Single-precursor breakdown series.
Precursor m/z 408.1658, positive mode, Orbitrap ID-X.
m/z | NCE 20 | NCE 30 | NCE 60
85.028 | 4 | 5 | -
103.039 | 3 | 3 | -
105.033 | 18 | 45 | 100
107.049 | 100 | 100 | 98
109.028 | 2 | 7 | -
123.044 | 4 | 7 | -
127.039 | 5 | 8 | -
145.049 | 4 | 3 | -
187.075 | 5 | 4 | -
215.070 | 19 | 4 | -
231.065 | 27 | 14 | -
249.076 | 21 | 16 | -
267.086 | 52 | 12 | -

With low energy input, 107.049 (C7H7O+) is the prominent product ion; with high energy input, 105.033 (C7H5O+) is.
ADDUCT	[M+NH4]+
FORMULA	C20H22O8
CLASS	Organic oxygen compounds > Organooxygen compounds > Carbohydrates and carbohydrate conjugates
SMILES	O=C(OCC1OC(Oc2ccccc2CO)C(O)C(O)C1O)c1ccccc1
NAME	Populin
